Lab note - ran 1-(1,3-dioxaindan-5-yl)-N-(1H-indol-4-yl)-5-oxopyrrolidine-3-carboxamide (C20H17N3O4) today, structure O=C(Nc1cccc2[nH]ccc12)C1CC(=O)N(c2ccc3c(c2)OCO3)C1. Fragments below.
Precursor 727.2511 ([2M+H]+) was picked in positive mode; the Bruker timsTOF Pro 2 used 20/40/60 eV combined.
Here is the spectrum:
+ up to 5%: [133.0782 / 244.1459 / 270.1245]
+++ over 30%: [150.0561 [C8H8NO2+] / 215.0818 [C12H11N2O2+] / 364.1309 [C20H18N3O4+]]
